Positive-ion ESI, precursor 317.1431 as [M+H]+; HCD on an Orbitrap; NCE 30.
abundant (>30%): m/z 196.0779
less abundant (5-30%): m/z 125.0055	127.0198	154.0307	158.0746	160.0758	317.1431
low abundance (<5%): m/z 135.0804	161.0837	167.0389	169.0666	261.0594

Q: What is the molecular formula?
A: C16H20N4OS
Q: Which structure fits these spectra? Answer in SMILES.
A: CCCCc1nnc2sc(COc3ccc(C)c(C)c3)nn12
